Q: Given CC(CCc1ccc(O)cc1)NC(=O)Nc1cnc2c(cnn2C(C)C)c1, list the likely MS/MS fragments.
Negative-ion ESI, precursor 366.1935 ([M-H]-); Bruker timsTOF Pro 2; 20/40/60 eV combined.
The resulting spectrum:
132.044	999
175.099	677
190.088	657
366.194	307
164.108	161
119.050	78
Ion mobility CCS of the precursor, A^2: 196.2
